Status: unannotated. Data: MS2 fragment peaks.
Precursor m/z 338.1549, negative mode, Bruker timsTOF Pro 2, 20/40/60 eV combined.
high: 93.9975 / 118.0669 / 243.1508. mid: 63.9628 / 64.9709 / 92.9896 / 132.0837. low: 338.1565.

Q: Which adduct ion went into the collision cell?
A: [M-H]-
Q: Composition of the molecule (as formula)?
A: C16H25N3O3S
Q: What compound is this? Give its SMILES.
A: CNS(=O)(=O)Cc1ccc(CNC(=O)NC2CCCCC2)cc1
